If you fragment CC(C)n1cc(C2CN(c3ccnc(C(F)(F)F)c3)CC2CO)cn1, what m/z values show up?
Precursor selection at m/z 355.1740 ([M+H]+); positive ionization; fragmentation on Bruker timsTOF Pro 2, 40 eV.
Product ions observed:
# Abundant, over 30%
175.048 [C7H6F3N2+] 313.128 [C14H16F3N4O+] 355.174 [C17H22F3N4O+]
# Less abundant, 5 to 30%
107.061 [C6H7N2+] 121.077 [C7H9N2+] 133.077 [C8H9N2+] 155.042 [C7H5F2N2+] 283.117 [C13H14F3N4+]
# Low abundance, up to 5%
81.045 [C4H5N2+] 163.048 [C6H6F3N2+] 255.086 [C11H10F3N4+] 293.121 [C14H15F2N4O+]
CCS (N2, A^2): 188.6
